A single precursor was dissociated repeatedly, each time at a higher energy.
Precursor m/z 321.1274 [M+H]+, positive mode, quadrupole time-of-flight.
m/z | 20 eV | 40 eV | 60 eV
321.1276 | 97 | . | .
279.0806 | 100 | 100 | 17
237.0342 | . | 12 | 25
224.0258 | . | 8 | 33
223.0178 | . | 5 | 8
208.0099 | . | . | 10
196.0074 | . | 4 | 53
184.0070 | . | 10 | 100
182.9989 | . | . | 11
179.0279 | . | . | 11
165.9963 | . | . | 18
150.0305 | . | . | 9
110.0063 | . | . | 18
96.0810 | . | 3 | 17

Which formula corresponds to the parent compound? C16H20N2O3S
Translate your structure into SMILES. Cc1c(C(=O)OC(C)C)sc2nc3n(c(=O)c12)CCCCC3
